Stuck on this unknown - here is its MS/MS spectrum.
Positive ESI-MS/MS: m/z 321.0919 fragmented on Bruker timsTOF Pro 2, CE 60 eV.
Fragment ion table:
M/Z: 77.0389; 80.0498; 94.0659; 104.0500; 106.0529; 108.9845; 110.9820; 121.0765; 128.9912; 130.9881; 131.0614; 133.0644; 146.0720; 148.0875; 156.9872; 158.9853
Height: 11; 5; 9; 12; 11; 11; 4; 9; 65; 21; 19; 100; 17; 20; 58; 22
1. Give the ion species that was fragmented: [M+H]+
2. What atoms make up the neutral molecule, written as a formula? C15H14ClFN4O
3. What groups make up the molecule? amide; aniline nitrogen; benzene ring; pyrrolidine; aryl fluoride; aryl chloride
4. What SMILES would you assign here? Fc1ccc(C(=O)N2CCCC2c2ccc(N)nn2)c(Cl)c1
